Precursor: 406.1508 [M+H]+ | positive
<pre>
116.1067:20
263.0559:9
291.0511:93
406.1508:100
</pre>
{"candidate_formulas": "C18H23ClF3N3O2 (+1.1 ppm), C14H24F4N3O4P (-1.3 ppm), C16H20ClN9O2 (+1.7 ppm), C16H28ClF3NO3P (-3.0 ppm), C20H22F2N3O2P (+4.3 ppm); 67 CHNOPSFCl formulas within 5 ppm", "formula": "C18H23ClF3N3O2", "rdbe": "7", "smiles": "C1(C(=O)N2CCCC(OC)C2)CCN(c2ncc(C(F)(F)F)cc2Cl)CC1", "instrument": "Orbitrap ID-X", "collision_energy": "20% (normalized)"}
